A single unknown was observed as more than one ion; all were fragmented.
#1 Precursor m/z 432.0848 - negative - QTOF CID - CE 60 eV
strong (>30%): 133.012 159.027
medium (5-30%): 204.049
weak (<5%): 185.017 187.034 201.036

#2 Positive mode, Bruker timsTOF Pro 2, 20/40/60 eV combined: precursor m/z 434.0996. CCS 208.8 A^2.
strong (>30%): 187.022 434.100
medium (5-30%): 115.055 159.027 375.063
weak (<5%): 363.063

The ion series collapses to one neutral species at 433.0921 from 432.0848 as [M-H]-, 433.0923 from 434.0996 as [M+H]+.
Q: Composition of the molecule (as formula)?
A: C23H19N3O2S2
Q: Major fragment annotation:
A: from the [M-H]- precursor, 204.049 C11H10NOS-; 159.027 C10H7S-
Q: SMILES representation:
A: CC(=O)NCc1ccc(-c2csc(NC(=O)c3sccc3-c3ccccc3)n2)cc1
